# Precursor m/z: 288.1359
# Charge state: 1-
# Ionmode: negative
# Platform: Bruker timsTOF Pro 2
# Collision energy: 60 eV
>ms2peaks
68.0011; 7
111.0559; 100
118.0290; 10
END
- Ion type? [M-H]-
- Which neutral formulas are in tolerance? C10H22F3N3OS (-1.4 ppm), C15H19N3O3 (+1.9 ppm), C12H23ClF3NO (+4.0 ppm), C14H24ClNO3 (-4.5 ppm), C15H19F4N (-7.6 ppm); 19 CHNOPSFCl formulas within 10 ppm
- Top-ranked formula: C15H19N3O3
- MS2 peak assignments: 68.0011 C2N2O-
- Annotation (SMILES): CC(C)Oc1ccc(-c2nonc2NC(=O)C(C)C)cc1
